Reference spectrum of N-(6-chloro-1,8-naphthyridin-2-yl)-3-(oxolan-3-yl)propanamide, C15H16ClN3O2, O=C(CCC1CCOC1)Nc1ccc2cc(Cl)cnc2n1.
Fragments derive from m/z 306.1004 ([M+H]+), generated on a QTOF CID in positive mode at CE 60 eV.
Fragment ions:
83.0521 / 61
100.0205 / 83
135.9944 / 38
144.0598 / 42
163.0059 / 999 C8H4ClN2+
165.0075 / 28 C10HN2O+
180.0334 / 469 C8H7ClN3+
181.0175 / 33
